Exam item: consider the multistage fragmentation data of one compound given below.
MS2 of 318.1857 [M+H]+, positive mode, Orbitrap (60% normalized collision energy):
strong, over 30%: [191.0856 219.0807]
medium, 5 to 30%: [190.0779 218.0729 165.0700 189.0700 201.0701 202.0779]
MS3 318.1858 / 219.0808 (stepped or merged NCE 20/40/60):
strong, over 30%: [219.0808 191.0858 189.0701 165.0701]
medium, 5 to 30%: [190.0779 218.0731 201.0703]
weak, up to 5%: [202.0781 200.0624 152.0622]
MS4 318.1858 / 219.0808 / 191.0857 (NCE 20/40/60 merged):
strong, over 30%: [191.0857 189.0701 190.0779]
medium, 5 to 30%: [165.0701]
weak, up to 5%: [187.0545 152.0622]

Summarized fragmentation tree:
C22H24NO+, minus C6H13N gives C16H11O+, minus CO gives C15H11+
Question: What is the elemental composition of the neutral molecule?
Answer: C22H23NO
Question: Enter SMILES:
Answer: O=C1C(=Cc2ccccc2)C(NC2CCCCC2)c2ccccc21
Question: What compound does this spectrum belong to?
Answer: (E/Z)-BCI
